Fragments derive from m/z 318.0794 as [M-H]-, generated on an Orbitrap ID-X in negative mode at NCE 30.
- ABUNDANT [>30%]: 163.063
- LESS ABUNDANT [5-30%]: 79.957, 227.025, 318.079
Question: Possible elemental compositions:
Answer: C9H11F6N5O (-0.3 ppm), C14H19F2NOS2 (-2.9 ppm), C19H14ClN3 (-3.0 ppm), C16H17NO4S (-3.6 ppm); 31 CHNOPSFCl formulas within 5 ppm
Question: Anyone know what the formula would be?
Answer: C16H17NO4S
Question: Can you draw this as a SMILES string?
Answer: CCOC(=O)c1cccc(NS(=O)(=O)Cc2ccccc2)c1
